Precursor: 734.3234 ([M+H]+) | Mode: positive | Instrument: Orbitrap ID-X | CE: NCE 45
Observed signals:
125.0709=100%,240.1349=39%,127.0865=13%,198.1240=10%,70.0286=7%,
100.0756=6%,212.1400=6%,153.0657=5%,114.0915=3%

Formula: C40H49Cl2N5O4
Fragments: 240.1349 C11H18N3O3+, 127.0865 C6H11N2O+, 125.0709 C6H9N2O+
Class: Phenylpropanoids and polyketides > Stilbenes
Smiles: C1(C)(c2ccc(Cl)cc2)N=C(c2ccc(C(C)(C)C)cc2OCC)N(C(=O)N2CCN(CC(=O)N3CCOCC3)CC2)C1(C)c1ccc(Cl)cc1
